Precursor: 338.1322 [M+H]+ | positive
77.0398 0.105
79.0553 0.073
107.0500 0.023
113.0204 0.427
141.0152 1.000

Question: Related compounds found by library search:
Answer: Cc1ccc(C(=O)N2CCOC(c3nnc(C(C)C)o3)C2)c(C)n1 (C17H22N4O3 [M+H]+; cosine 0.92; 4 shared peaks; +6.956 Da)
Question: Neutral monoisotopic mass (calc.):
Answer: 337.1238
Question: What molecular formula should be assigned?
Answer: C16H17F2N3O3
Question: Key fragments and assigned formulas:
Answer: 141.0152 C7H3F2O+; 113.0204 C6H3F2+
Question: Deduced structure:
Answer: Cc1noc(C2CC(O)C(CNC(=O)c3ccc(F)cc3F)C2)n1
Question: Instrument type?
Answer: Bruker timsTOF Pro 2
Question: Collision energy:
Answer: 60 eV
